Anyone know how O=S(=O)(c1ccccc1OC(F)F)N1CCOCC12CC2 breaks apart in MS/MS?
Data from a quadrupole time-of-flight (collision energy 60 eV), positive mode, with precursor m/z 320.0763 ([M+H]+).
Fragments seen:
95.0301 [999]  75.0235 [539]  74.0156 [194]  92.0265 [187]  83.0293 [174]  68.0493 [85]  80.0501 [58]  112.0778 [58]  70.0661 [55]  82.0646 [55]  98.0611 [51]  90.0464 [46]  84.0446 [35]  140.0285 [34]  77.0387 [34]  118.0431 [34]  115.0369 [21]  111.0243 [21]  73.0085 [21].
